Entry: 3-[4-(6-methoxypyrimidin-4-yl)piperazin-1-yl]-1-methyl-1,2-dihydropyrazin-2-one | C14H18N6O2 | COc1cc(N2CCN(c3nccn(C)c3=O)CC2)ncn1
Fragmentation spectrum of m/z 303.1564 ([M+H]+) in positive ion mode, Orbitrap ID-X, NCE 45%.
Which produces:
152.082=999 = C7H10N3O+
178.097=379 = C9H12N3O+
111.055=246 = C5H7N2O+
125.071=94
137.071=43 = C7H9N2O+
137.058=27
179.093=22 = C8H11N4O+
303.157=21 = C14H19N6O2+
